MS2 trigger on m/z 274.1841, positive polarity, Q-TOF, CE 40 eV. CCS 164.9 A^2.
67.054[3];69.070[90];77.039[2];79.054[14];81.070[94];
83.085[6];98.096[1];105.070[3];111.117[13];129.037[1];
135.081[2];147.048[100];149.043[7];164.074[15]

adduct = [M+H]+
candidate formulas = C12H21F2N5 (+1.2 ppm), C14H27NO2S (+2.1 ppm), C9H22F3N5O (-3.0 ppm)
formula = C14H27NO2S
fragments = 164.074 C6H14NO2S+, 147.048 C6H11O2S+, 81.070 C6H9+, 79.054 C6H7+, 69.070 C5H9+
smiles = CCC1CCCCC1NCC1CCS(=O)(=O)CC1
